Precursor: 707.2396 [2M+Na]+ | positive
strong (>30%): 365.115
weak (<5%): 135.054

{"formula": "C15H22N2O5S", "smiles": "COCc1ccccc1S(=O)(=O)N1CCCC1(COC)C(N)=O", "name": "2-(methoxymethyl)-1-[2-(methoxymethyl)benzenesulfonyl]pyrrolidine-2-carboxamide", "instrument": "Bruker timsTOF Pro 2", "collision_energy": "20/40/60 eV combined", "ccs": "251.3"}
